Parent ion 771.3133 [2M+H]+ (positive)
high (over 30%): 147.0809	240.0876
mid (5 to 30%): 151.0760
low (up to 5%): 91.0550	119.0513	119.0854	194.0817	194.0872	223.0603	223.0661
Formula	C21H23NO6
Fragments	240.0876 C11H14NO5+; 223.0603 C11H11O5+; 194.0817 C10H12NO3+; 151.0760 C9H11O2+; 147.0809 C10H11O+; 119.0854 C9H11+; 91.0550 C7H7+
Groups	carboxylic acid; amide; benzene ring
Smiles	C(C)Oc1cc(C(=O)NC2CCCOc3ccccc32)ccc1OCC(=O)O
Name	2-{2-ethoxy-4-[(2,3,4,5-tetrahydro-1-benzoxepin-5-yl)carbamoyl]phenoxy}acetic acid
Instrument	Bruker timsTOF Pro 2
Collision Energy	60 eV
Ccs	269.8
